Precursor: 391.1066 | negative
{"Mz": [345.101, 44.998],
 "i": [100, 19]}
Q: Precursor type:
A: [M+HCOO]-
Q: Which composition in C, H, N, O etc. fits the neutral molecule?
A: C18H19ClN2O3
Q: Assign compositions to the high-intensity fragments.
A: 345.101 C18H18ClN2O3-
Q: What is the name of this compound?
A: N-[2-(4-chlorophenyl)ethyl]-2-(oxolan-3-yloxy)pyridine-4-carboxamide
Q: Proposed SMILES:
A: c1cc(Cl)ccc1CCNC(=O)c1ccnc(OC2CCOC2)c1
Q: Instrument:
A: Orbitrap ID-X
Q: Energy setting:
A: 20% (normalized)
